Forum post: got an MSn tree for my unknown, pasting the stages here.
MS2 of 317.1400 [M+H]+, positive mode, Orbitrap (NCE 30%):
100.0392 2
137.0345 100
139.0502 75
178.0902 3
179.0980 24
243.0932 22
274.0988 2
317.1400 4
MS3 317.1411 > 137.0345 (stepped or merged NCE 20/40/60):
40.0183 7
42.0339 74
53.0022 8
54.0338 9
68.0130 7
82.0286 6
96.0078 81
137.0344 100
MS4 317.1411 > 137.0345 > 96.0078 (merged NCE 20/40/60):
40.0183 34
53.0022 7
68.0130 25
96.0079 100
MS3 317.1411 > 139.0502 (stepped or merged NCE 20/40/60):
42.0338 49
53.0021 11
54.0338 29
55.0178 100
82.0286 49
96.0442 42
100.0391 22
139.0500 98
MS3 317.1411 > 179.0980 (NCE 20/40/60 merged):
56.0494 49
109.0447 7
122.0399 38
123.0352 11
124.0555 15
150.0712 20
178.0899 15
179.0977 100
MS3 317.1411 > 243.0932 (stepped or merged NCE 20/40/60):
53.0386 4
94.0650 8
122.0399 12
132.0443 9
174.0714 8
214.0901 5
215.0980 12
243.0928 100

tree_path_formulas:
C16H18FN4O2+ -(C10H13FN2)-> C6H5N2O2+ -(C2H3N)-> C4H2NO2+
C16H18FN4O2+ -(C10H11FN2)-> C6H7N2O2+
C16H18FN4O2+ -(C6H6N2O2)-> C10H12FN2+
Q: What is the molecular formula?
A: C16H17FN4O2
Q: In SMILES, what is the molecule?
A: COc1ncc(C(=O)N2CCN(c3ccccc3F)CC2)cn1
Q: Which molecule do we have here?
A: 5-[4-(2-FLUOROPHENYL)PIPERAZINE-1-CARBONYL]-2-METHOXYPYRIMIDINE
